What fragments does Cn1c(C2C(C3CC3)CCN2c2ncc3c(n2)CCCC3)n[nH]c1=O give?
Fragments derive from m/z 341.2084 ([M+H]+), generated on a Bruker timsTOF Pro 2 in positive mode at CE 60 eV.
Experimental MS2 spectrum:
intense, 30-100% at m/z 162.103; 200.119.
moderate, 5-30% at m/z 77.039; 79.055; 91.055; 122.072; 133.077; 150.103; 174.103; 185.108; 186.104; 212.119; 214.134; 226.135; 242.165.
